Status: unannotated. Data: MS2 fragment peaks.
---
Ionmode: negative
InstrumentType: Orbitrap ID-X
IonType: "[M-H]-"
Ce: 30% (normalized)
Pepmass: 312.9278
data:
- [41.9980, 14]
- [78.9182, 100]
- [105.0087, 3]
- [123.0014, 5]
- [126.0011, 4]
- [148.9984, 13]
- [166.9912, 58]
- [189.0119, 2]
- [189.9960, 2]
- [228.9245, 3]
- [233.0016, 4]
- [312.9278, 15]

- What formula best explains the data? C10H7BrN2O3S
- Give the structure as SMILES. O=C(NNC(=O)c1cccs1)c1ccc(Br)o1
- Known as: 5-bromo-N'-(2-thienylcarbonyl)-2-furohydrazide
